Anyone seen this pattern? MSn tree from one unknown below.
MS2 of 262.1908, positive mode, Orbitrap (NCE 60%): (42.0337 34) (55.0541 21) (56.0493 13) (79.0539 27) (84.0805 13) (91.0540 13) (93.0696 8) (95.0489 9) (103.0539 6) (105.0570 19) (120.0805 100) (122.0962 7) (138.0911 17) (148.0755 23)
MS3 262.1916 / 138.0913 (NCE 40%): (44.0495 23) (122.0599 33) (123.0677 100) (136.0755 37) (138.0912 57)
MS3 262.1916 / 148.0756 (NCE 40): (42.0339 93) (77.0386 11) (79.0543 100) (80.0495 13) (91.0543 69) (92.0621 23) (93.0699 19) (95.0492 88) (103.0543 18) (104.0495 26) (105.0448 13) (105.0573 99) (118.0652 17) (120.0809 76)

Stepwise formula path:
C15H24N3O+, minus C6H14N2 gives C9H10NO+
adduct: [M+H]+
formula: C15H23N3O
smiles: N(C)(C)c1cccc(C(=O)N(C)C2CCNCC2)c1
